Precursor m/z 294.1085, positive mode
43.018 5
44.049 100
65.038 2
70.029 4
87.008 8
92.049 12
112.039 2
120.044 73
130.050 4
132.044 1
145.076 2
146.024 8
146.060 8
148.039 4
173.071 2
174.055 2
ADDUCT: [M+H]+
NEUTRAL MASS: 293.1012
FORMULA: C13H15N3O5
PRECURSOR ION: C13H16N3O5+
NP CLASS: Alkaloids / Anthranilic acid alkaloids
SMILES: CC(NC(=O)CC(=O)O)C(=O)Nc1ccccc1C(N)=O
NAME: 3-[[1-(2-carbamoylanilino)-1-oxopropan-2-yl]amino]-3-oxopropanoic acid
REPORTED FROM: Penicillium chrysogenum
INSTRUMENT: Orbitrap ID-X
COLLISION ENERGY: NCE 60%
